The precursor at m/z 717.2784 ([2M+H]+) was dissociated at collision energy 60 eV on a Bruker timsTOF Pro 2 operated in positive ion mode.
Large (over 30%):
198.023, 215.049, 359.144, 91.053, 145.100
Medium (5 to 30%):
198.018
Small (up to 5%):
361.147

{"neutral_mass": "358.1351", "formula": "C19H22N2O3S", "precursor_ion": "C38H45N4O6S2+", "smiles": "C1(CNC(=O)c2ccc(NS(C)(=O)=O)cc2)(c2ccccc2)CCC1"}
